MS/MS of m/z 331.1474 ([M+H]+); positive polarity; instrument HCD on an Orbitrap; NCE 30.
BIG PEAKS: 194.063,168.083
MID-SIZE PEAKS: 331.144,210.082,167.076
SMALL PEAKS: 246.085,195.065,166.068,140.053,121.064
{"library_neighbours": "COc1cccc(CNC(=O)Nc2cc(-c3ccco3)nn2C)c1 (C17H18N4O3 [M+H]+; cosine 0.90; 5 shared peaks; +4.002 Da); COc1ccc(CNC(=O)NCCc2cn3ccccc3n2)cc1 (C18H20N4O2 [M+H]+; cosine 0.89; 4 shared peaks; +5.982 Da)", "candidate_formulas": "C18H22N2O2S (-0.2 ppm), C12H21F3N2O5 (-0.4 ppm), C16H16F2N6 (-1.0 ppm), C18H19F5 (-1.7 ppm), C15H20F2N2O4 (+3.1 ppm); 28 CHNOPSFCl formulas within 5 ppm", "formula": "C18H22N2O2S", "fragments": "210.082 C10H14N2OS+; 194.063 C10H12NOS+; 168.083 C9H14NS+; 167.076 C9H13NS+; 121.064 C8H9O+", "groups": "amide, methoxy, benzene ring, thiophene", "smiles": "CCN1CCCc2cc(C(=O)NCc3cccc(OC)c3)sc21", "name": "7-ETHYL-N-[(3-METHOXYPHENYL)METHYL]-4H,5H,6H,7H-THIENO[2,3-B]PYRIDINE-2-CARBOXAMIDE"}
